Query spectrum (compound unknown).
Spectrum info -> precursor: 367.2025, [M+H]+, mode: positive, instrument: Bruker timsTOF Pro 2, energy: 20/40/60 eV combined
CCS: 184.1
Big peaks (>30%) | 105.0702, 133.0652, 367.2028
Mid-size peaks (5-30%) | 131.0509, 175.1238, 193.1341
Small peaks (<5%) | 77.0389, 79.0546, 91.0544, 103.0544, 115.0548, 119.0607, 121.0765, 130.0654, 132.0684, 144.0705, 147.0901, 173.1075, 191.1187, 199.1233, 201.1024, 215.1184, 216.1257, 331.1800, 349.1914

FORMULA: C22H26N2O3
NAME: 2-(3,4-dihydro-2H-1-benzopyran-4-yl)-N-[2-(4-hydroxypiperidin-1-yl)phenyl]acetamide
SMILES: O=C(CC1CCOc2ccccc21)Nc1ccccc1N1CCC(O)CC1
